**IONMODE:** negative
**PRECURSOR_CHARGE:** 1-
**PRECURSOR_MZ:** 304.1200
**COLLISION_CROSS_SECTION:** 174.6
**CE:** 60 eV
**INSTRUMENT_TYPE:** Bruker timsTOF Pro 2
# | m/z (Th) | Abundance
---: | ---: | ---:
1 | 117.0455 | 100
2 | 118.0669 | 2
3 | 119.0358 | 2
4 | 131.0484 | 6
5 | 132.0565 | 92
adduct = [M-H]-
formula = C17H15N5O
precursor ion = C17H14N5O-
smiles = CCn1c(NC(=O)c2n[nH]c3ccccc23)nc2ccccc21
name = N-(1-ethyl-1H-1,3-benzodiazol-2-yl)-1H-indazole-3-carboxamide
